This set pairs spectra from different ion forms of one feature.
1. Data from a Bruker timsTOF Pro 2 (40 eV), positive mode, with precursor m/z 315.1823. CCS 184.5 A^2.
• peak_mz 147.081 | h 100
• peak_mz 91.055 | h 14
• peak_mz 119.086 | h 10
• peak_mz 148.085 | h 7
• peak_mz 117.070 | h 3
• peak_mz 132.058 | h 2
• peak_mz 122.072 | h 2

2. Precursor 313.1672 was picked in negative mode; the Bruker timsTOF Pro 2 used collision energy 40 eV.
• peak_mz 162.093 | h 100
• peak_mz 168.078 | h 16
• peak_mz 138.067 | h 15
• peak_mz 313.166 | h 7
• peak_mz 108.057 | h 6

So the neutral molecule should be 314.1750 from 315.1823 as [M+H]+, 314.1745 from 313.1672 as [M-H]-.
1. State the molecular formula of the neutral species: C17H22N4O2
2. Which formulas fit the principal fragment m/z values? from the [M-H]- precursor, 162.093 C10H12NO-, 138.067 C6H8N3O-, 108.057 C5H6N3-
3. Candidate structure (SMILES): C(C)(C)c1ccc(C(=O)NCc2nnc(C3CCOC3)[nH]2)cc1
4. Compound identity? N-{[5-(oxolan-3-yl)-4H-1,2,4-triazol-3-yl]methyl}-4-(propan-2-yl)benzamide
